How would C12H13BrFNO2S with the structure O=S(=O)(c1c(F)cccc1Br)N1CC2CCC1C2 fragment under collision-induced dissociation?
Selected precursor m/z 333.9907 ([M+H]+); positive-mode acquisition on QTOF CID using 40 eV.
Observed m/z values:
TALL (> 30 %): m/z 236.902, 172.940, 188.935, 81.071, 200.947
MEDIUM (5–30 %): m/z 79.055, 220.908, 160.941, 96.082
SHORT (≤ 5 %): m/z 68.051, 94.023, 82.066, 77.040, 265.929, 97.089
CCS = 153.3
